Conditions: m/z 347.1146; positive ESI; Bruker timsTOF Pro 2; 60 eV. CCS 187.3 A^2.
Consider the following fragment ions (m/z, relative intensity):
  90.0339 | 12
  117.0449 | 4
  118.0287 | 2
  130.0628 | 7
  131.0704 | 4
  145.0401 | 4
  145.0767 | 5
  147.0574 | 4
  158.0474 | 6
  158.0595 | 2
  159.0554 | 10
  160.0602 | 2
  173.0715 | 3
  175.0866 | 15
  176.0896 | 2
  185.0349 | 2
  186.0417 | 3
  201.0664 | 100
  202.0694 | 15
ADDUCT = [M+H]+
NEUTRAL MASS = 346.1066
PRECURSOR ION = C19H15N4O3+
FORMULA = C19H14N4O3
GROUPS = amide; phenol; benzene ring; pyridine
SMILES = Cc1cc(O)c2cc(NC(=O)c3n[nH]c(=O)c4ccccc34)ccc2n1
